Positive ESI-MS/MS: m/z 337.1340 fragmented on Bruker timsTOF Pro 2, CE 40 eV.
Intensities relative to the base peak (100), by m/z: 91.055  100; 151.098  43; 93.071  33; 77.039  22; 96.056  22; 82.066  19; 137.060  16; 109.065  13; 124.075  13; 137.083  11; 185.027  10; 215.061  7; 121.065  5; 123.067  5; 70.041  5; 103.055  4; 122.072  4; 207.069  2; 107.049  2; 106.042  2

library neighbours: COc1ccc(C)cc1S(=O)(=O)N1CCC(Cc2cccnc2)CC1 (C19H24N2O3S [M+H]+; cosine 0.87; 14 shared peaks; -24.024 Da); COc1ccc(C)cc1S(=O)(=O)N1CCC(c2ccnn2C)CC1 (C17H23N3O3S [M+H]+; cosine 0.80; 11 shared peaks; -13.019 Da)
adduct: [M+H]+
formula: C15H20N4O3S
groups: methoxy; sulfonamide; benzene ring; piperidine
smiles: COc1ccc(C)cc1S(=O)(=O)N1CCC(c2nnc[nH]2)CC1
